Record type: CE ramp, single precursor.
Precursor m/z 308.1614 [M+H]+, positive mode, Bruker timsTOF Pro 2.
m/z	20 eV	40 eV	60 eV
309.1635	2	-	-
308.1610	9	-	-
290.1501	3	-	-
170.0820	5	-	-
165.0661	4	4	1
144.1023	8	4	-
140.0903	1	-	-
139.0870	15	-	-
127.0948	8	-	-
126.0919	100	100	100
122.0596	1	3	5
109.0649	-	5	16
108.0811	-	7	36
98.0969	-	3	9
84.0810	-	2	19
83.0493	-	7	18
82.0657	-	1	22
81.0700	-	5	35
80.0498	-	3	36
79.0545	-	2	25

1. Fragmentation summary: 139.0870 C7H11N2O+; 126.0919 C7H12NO+; 109.0649 C7H9O+; 108.0811 C7H10N+; 84.0810 C5H10N+; 83.0493 C5H7O+; 82.0657 C5H8N+; 81.0700 C6H9+
2. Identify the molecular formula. C15H21N3O4
3. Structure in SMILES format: O=C(O)CC1CCCN(C(=O)NCc2cc(C3CC3)no2)C1
